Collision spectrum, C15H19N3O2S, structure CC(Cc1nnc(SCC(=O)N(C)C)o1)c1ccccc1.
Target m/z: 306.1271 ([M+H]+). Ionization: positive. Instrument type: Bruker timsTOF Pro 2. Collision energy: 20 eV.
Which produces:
pk 306.1272 298 <C15H20N3O2S+>; pk 263.0671 43; pk 261.0696 639 <C13H13N2O2S+>; pk 233.0750 51 <C12H13N2OS+>; pk 201.1027 135; pk 189.1025 105 <C11H13N2O+>; pk 173.1080 95; pk 145.1022 57; pk 144.0811 133; pk 118.0323 262 <C4H8NOS+>; pk 116.0504 48; pk 105.0700 1000 <C8H9+>; pk 72.0443 53 <C3H6NO+>
Ion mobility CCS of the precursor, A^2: 170.2
